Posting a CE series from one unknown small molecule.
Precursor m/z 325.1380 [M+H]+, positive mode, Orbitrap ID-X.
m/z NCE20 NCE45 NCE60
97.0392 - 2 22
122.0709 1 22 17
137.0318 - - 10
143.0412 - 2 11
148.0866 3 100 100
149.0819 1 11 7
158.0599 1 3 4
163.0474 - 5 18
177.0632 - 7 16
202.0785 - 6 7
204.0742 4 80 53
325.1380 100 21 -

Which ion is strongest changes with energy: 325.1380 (C14H16F3N6+) at the low end, 148.0866 (C8H10N3+) at the high end.
{"fragments": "204.0742 C8H9F3N3+, 163.0474 C6H6F3N2+, 149.0819 C7H9N4+, 148.0866 C8H10N3+, 143.0412 C6H5F2N2+, 122.0709 C6H8N3+", "formula": "C14H15F3N6", "smiles": "Cc1nc(N2CCN(c3cnccn3)CC2)cc(C(F)(F)F)n1"}
